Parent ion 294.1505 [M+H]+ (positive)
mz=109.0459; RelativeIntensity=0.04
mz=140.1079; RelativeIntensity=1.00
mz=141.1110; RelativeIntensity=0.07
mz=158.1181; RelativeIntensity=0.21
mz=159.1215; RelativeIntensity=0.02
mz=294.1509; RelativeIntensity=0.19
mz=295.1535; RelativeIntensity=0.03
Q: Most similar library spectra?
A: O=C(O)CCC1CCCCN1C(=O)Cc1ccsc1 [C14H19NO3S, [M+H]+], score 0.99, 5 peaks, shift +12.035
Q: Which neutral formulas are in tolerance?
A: C16H20FNO3 (+1.7 ppm), C11H24ClN5S (-3.0 ppm), C19H19NO2 (+5.6 ppm), C9H17F2N7O2 (+7.0 ppm), C14H20ClN5 (+8.5 ppm); 18 CHNOPSFCl formulas within 10 ppm
Q: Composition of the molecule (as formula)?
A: C16H20FNO3
Q: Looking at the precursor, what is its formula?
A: C16H21FNO3+
Q: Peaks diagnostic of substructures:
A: 109.0459 = fluorobenzyl
Q: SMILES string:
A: O=C(O)CCC1CCCCN1C(=O)Cc1ccc(F)cc1
Q: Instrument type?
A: Bruker timsTOF Pro 2
Q: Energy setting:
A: 20 eV
Q: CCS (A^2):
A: 166.1
